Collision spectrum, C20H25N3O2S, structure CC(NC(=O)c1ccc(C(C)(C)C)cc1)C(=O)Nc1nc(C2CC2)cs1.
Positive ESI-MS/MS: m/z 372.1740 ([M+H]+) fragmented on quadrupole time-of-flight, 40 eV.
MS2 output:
**DOMINANT (30-100%)** 141.049 [C6H9N2S+] / 161.097 [C11H13O+]
**INTERMEDIATE (5-30%)** 113.018 [C4H5N2S+]
**MINOR (0-5%)** 82.065 / 99.027 / 146.073 / 167.064 [C8H11N2S+]
CCS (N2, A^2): 203.0
